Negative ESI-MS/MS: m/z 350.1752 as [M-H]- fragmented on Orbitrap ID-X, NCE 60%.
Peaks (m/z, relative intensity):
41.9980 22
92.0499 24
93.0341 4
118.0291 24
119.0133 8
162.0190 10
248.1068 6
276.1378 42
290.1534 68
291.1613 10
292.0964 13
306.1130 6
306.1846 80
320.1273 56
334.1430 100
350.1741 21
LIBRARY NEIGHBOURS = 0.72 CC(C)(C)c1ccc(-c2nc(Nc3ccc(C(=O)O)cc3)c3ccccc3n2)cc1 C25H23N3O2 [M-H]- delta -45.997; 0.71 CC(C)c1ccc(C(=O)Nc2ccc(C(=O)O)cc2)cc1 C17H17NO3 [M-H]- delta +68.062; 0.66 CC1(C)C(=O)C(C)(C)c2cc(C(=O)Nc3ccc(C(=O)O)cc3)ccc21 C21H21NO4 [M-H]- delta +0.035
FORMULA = C22H25NO3
NAME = 4-{[(5,5,8,8-Tetramethyl-5,6,7,8-tetrahydronaphthalen-2-yl)carbonyl]amino}benzoic acid
SMILES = CC1(C)CCC(C)(C)c2cc(C(=O)Nc3ccc(C(=O)O)cc3)ccc21
